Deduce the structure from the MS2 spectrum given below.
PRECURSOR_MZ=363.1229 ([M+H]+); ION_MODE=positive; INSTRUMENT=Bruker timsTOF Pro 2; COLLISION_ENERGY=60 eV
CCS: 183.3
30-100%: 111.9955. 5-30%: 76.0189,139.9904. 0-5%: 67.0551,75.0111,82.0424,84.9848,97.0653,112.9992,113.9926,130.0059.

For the [M+H]+ case the neutral comes to 363.1229 - 1.0073 = 362.1156 Da.
Accurate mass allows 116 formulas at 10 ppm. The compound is C17H19ClN4O3 (+2.9 ppm, 10 rings plus double bonds).
Assign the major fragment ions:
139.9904 C6H3ClNO+, loss of C11H17N3O2
111.9955 C5H3ClN+, loss of C12H17N3O3
97.0653 C6H9O+, loss of C11H11ClN4O2
76.0189 C5H2N+, loss of C12H18ClN3O3
Compound: COC1(c2nc(C3CC3)no2)CCN(C(=O)c2ccc(Cl)cn2)CC1; Formula: C17H19ClN4O3
